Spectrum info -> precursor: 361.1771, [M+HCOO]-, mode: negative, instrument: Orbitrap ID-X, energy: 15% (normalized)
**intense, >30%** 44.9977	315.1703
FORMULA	C18H24N2O3
PRECURSOR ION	C19H25N2O5-
FRAGMENTS	315.1703 C18H23N2O3-
RDBE	8
